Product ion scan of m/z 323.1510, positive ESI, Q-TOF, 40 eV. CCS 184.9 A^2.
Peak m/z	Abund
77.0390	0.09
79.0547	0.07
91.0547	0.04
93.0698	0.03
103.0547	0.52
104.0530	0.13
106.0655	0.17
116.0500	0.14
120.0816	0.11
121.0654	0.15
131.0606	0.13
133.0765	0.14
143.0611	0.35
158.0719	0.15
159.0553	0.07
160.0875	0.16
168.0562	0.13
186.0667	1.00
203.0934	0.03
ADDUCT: [M+H]+
FORMULA: C18H18N4O2
FRAGMENTS: 186.0667 C10H8N3O+, 160.0875 C9H10N3+, 143.0611 C9H7N2+, 106.0655 C7H8N+, 103.0547 C8H7+
GROUPS: alcohol, urea, benzene ring, pyrazole
SMILES: O=C(Nc1cnn(-c2ccccc2)c1)NC(CO)c1ccccc1
NAME: 1-[(1S)-2-hydroxy-1-phenylethyl]-3-(1-phenyl-1H-pyrazol-4-yl)urea
